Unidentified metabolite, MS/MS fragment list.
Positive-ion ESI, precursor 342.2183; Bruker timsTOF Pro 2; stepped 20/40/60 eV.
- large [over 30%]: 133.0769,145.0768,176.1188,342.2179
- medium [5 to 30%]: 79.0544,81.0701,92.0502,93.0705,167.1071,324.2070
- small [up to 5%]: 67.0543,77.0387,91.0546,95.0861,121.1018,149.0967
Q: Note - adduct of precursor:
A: [M+H]+
Q: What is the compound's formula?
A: C20H27N3O2
Q: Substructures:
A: amide, benzene ring, imidazole
Q: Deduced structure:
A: C1CCCC12CC(C(=O)N(C)CCc1nc3ccccc3[nH]1)CCO2
